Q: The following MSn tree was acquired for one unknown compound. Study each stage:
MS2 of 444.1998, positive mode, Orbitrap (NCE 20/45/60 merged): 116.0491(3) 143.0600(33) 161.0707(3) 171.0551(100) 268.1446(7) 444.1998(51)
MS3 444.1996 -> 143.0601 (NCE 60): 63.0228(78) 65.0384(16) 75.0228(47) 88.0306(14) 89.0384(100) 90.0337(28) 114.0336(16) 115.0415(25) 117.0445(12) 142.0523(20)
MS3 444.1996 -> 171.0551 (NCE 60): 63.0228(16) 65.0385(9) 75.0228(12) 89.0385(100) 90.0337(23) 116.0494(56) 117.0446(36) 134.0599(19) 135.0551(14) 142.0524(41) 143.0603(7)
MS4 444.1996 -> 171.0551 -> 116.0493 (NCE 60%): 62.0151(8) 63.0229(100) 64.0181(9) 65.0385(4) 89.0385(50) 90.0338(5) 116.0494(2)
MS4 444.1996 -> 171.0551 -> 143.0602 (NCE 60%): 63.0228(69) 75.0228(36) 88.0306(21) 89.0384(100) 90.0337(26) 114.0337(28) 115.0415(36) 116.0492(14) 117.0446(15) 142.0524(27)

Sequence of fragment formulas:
C23H25F3N5O+ -(C14H18F3N3O)-> C9H7N2+
C23H25F3N5O+ -(C13H18F3N3)-> C10H7N2O+ -(C2HNO)-> C8H6N+
C23H25F3N5O+ -(C13H18F3N3)-> C10H7N2O+ -(CO)-> C9H7N2+
{"adduct": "[M+H]+", "formula": "C23H24F3N5O", "smiles": "CN(CC1CCN(C(=O)c2cccc(-n3cccn3)c2)CC1)c1cc(C(F)(F)F)ccn1"}
